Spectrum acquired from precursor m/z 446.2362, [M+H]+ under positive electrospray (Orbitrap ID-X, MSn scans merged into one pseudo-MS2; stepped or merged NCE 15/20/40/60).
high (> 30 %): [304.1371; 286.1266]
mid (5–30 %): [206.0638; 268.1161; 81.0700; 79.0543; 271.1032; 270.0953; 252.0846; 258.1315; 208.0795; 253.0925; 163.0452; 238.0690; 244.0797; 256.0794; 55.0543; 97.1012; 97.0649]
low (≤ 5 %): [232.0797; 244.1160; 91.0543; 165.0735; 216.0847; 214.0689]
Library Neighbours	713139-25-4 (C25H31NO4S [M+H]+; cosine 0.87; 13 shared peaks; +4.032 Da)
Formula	C25H35NO4S
Fragments	304.1371 C17H22NO2S+; 286.1266 C17H20NOS+; 271.1032 C16H17NOS+; 270.0953 C16H16NOS+; 268.1161 C17H18NS+; 206.0638 C11H12NOS+; 81.0700 C6H9+; 79.0543 C6H7+
Name	Lomibuvir
Smiles	CC1CCC(C(=O)N(c2cc(C#CC(C)(C)C)sc2C(=O)O)C2CCC(O)CC2)CC1
